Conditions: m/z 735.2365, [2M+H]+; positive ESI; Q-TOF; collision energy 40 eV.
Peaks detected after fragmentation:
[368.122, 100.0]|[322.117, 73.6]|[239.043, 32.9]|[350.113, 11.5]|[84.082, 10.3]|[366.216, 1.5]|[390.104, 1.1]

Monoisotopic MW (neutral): 367.1144
Q: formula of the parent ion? C34H33F6N6O6+
Assigned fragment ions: 368.122 C17H17F3N3O3+; 322.117 C16H15F3N3O+; 239.043 C11H6F3N2O+; 84.082 C5H10N+
What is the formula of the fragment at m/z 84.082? C5H10N+
Is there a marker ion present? 84.082 = tetrahydropyridinium (piperidine type)
What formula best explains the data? C17H16F3N3O3
double_bond_equivalents: 10
functional_groups: carboxylic acid, amide, benzene ring, piperidine, pyrazole, trifluoromethyl
Structure, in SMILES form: C(=O)(c1cccc(-n2ccc(C(F)(F)F)n2)c1)N1CCCCC1C(=O)O
